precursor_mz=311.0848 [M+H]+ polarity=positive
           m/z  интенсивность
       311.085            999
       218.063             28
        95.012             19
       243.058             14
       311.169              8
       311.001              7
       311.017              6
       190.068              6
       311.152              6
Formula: C17H14N2O2S
Smiles: Cn1c2c(sc1=NC(=O)c1ccco1)CCc1ccccc1-2
Instrument: Orbitrap ID-X
Collision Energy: NCE 20
